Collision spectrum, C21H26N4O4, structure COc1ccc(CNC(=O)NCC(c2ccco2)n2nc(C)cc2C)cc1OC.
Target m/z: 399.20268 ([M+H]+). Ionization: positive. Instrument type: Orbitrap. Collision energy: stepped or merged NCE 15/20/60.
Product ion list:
m/z (Th);Int. [%];ion
151.07519;100;C9H11O2+
303.13399;42;C16H19N2O4+
232.10804;34;C12H14N3O2+
97.07578;19;C5H9N2+
81.03324;18;C5H5O+
399.20228;14;C21H27N4O4+
165.06578;13;C8H9N2O2+
110.05981;12;C6H8NO+
108.04400;5;C6H6NO+
136.03914;4;C7H6NO2+
206.12872;4;C11H16N3O+
82.06478;3;C5H8N+
107.04876;3;C7H7O+
122.05977;3;C7H8NO+
67.05385;2;C5H7+
80.04910;2;C5H6N+
